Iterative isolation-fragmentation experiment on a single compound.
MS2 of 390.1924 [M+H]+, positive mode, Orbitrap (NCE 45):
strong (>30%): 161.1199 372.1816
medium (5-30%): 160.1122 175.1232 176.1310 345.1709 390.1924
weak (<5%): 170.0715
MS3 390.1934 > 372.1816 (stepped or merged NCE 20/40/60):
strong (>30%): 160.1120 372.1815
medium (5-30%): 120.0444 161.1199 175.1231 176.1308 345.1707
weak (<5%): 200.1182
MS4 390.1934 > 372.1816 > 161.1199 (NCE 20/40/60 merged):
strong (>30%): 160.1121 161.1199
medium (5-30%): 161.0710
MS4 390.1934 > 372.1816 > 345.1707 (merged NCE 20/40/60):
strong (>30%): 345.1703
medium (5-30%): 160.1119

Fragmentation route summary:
C22H24N5O2+ -(H2O)-> C22H22N5O+ -(C11H7N4O)-> C11H15N+
C22H24N5O2+ -(H2O)-> C22H22N5O+ -(CHN)-> C21H21N4O+
Which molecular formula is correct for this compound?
C22H23N5O2
Write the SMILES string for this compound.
O=C(O)c1ccccc1Nc1ccnc(Nc2ccc(N3CCCCC3)cc2)n1
